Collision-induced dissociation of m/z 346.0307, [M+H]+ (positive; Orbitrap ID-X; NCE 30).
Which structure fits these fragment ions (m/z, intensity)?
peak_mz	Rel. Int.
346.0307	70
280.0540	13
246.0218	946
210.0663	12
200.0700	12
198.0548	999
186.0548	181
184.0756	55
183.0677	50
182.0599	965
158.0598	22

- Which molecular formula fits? C15H11N3O3S2
- SMILES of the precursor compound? n1ccsc1NS(=O)(=O)c1ccc2c3c(cccc13)C(=O)N2C
